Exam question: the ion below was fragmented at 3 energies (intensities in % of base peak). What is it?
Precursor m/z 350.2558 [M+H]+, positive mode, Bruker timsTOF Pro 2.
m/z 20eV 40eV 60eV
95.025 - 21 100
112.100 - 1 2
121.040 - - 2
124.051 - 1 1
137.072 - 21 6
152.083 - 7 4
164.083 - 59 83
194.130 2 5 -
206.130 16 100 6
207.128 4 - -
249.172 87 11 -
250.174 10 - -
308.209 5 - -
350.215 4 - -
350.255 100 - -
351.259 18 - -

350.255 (C18H32N5O2+) rules the low-energy spectrum, and 95.025 (C4H3N2O+) rules the high-energy one.
formula	C18H31N5O2
smiles	CCN(CC)C(=O)CN1CCCN(C(=O)c2ccnn2C(C)C)CC1
name	N,N-diethyl-2-{4-[1-(propan-2-yl)-1H-pyrazole-5-carbonyl]-1,4-diazepan-1-yl}acetamide
